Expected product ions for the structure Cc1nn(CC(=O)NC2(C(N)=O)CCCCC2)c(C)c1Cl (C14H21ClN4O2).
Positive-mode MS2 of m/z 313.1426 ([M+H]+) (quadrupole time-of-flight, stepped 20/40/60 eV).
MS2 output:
strong (>30%): 143.0376 [C6H8ClN2+] 268.1220 [C13H19ClN3O+]
medium (5-30%): 98.0974 [C6H12N+] 110.0970 [C7H12N+]
weak (<5%): 77.0395 [C6H5+] 79.0549 [C6H7+] 80.0504 [C5H6N+] 81.0705 [C6H9+] 102.0113 116.0268 296.1167 [C14H19ClN3O2+]
